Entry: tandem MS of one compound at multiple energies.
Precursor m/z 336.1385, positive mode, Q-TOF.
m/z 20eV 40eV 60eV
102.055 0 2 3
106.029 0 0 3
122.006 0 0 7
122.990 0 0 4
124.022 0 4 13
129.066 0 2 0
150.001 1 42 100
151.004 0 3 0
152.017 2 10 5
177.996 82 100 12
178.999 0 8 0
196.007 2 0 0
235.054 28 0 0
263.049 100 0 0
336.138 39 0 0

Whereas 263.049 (C12H11N2O3S+) is the most intense fragment under gentle conditions, 150.001 (C7H4NOS+) prevails under harsh ones.
1. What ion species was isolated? [M+H]+
2. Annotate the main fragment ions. 263.049 C12H11N2O3S+, 235.054 C11H11N2O2S+, 177.996 C8H4NO2S+, 150.001 C7H4NOS+, 124.022 C6H6NS+
3. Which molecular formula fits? C16H21N3O3S
4. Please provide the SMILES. CCN(CC(=O)NC(C)(C)C)C(=O)c1cnc(-c2ccco2)s1
